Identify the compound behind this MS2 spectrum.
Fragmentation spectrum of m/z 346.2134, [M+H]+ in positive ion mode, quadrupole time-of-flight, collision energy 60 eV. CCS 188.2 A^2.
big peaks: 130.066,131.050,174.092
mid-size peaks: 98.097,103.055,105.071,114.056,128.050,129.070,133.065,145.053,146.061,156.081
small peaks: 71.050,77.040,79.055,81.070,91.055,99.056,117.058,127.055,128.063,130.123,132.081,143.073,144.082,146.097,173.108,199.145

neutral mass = 345.2052
fragments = 174.092 C11H12NO+, 146.061 C9H8NO+, 131.050 C9H7O+, 130.066 C9H8N+, 128.050 C9H6N+, 105.071 C8H9+, 103.055 C8H7+, 98.097 C6H12N+
formula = C19H27N3O3
rdbe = 8
groups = lactam; methoxy; urea; benzene ring; piperidine
smiles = COC1CCN(C(=O)NCCN2CCc3ccccc3C2=O)C(C)C1
